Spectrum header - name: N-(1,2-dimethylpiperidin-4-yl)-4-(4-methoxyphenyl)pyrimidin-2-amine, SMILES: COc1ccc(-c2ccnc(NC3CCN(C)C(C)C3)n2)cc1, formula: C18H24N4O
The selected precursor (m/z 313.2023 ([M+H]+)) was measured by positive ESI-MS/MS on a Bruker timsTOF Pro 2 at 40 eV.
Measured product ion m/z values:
69.0702 7 C5H9+
84.0806 3 C5H10N+
112.1127 100 C7H14N+
159.0805 2
185.0716 3 C11H9N2O+
187.0754 7 C10H9N3O+
202.0976 62 C11H12N3O+
228.1133 35 C13H14N3O+
240.1140 12 C14H14N3O+
254.1288 6 C15H16N3O+
282.1610 4 C17H20N3O+
313.2027 2 C18H25N4O+
